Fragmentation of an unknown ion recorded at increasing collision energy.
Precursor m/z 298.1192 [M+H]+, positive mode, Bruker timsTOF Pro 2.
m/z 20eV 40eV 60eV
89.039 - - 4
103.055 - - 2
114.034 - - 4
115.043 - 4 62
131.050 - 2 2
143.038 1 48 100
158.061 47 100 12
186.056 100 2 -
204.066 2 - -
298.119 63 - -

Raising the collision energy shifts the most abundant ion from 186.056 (C11H8NO2+) to 143.038 (C9H5NO+).
1. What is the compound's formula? C16H15N3O3
2. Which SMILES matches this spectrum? c1cccc2cc(C(=O)N3CC(O)(CC#N)C3)nc(OC)c12
3. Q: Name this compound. 2-[3-hydroxy-1-(1-methoxyisoquinoline-3-carbonyl)azetidin-3-yl]acetonitrile
